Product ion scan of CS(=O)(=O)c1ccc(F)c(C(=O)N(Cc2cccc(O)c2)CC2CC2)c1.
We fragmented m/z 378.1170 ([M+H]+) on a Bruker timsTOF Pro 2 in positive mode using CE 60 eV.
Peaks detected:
107.0500=100 77.0398=38 79.0552=14 201.0028=11 [C8H6FO3S+] 122.0173=10 [C7H3FO+] 94.0219=3 [C6H3F+]
Collision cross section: 204.5
